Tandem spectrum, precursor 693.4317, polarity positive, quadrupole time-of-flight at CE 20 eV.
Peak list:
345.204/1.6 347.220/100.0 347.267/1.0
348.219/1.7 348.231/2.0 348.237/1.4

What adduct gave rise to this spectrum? [2M+H]+
Composition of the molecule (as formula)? C17H26N6O2
